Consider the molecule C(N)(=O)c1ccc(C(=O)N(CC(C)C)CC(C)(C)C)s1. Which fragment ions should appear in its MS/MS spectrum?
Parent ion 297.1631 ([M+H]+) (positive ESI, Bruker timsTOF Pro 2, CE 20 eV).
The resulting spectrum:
strong (>30%): 297.164 227.085
medium (5-30%): 153.996 241.101 171.023
